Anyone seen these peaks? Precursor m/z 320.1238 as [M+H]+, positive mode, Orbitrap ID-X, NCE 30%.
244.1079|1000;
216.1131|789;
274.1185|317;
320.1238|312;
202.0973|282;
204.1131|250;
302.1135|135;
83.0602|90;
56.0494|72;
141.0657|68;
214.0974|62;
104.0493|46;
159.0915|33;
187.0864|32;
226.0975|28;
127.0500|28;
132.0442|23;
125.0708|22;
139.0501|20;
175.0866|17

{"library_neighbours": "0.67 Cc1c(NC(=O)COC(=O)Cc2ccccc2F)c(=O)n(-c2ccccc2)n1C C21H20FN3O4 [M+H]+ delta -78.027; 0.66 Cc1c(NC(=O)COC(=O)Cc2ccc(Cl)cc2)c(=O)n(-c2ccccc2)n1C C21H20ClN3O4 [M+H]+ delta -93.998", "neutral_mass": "319.1168", "candidate_formulas": "C15H17N3O5 (-0.9 ppm), C12H21ClF3NO3 (+1.0 ppm), C11H21F3NO4P (+1.5 ppm), C14H23FNO2PS (-1.9 ppm), C8H20ClF2N7S (+2.4 ppm); 21 CHNOPSFCl formulas within 5 ppm", "formula": "C15H17N3O5", "fragments": "302.1135 C15H16N3O4+; 274.1185 C14H16N3O3+; 244.1079 C13H14N3O2+; 216.1131 C12H14N3O+; 214.0974 C12H12N3O+; 204.1131 C11H14N3O+; 202.0973 C11H12N3O+; 83.0602 C4H7N2+", "smiles": "Cc1c(NC(=O)COCC(=O)O)c(=O)n(-c2ccccc2)n1C"}
